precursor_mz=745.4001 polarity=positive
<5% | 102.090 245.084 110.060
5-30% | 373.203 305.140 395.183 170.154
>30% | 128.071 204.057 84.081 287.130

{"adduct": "[2M+H]+", "formula": "C20H25FN4O2", "smiles": "O=C(Nc1cnn(-c2ccccc2F)c1)N1CCC(OC2CCCC2)CC1", "instrument": "Bruker timsTOF Pro 2", "collision_energy": "60 eV", "ccs": "284.2"}
